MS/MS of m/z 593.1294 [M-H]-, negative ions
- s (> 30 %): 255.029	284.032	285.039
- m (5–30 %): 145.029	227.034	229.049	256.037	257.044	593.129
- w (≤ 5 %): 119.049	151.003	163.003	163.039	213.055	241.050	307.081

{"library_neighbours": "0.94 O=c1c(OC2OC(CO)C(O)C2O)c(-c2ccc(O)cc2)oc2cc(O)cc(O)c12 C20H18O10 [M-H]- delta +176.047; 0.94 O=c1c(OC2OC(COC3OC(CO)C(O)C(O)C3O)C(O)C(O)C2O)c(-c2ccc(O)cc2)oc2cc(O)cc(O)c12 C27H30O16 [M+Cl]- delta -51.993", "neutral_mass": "594.1373", "candidate_formulas": "C23H35Cl2F3N2O4S2 (-0.1 ppm), C22H36ClFO11S2 (-0.8 ppm), C30H26O13 (-1.1 ppm), C27H27Cl2F3N6S (+3.3 ppm), C26H22N6O11 (+3.4 ppm); 477 CHNOPSFCl formulas within 5 ppm", "formula": "C30H26O13", "fragments": "285.039 C15H9O6-; 284.032 C15H8O6-; 257.044 C14H9O5-; 256.037 C14H8O5-; 255.029 C14H7O5-; 229.049 C13H9O4-; 227.034 C13H7O4-; 145.029 C9H5O2-", "diagnostic_ions": "163.039 = coumarate, 151.003 = flavonoid A-ring RDA ion (1,3A-)", "class": "Flavonoids / Flavonoid glycosides", "np_class": "Shikimates and Phenylpropanoids; Flavonoids; Flavonols", "smiles": "O=C(C=Cc1ccc(O)cc1)OCC1OC(Oc2c(-c3ccc(O)cc3)oc3cc(O)cc(O)c3c2=O)C(O)C(O)C1O", "name": "Tiliroside", "reported_from": "Quercus ilex, Phlomoides spectabilis, among others", "instrument": "Orbitrap ID-X", "collision_energy": "merged NCE 20/45/60"}
